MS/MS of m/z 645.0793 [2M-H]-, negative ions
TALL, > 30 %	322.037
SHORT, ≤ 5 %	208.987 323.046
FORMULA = C12H12F3NO4S
INSTRUMENT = Bruker timsTOF Pro 2
COLLISION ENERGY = 20 eV
CCS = 225.5
